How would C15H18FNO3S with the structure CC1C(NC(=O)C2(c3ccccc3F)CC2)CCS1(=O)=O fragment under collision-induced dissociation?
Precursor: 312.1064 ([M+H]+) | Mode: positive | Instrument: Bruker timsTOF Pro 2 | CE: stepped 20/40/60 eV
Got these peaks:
109.0453: 18.1
115.0545: 34.7
133.0454: 20.6
135.0616: 100.0
163.0558: 25.6
312.1072: 7.4
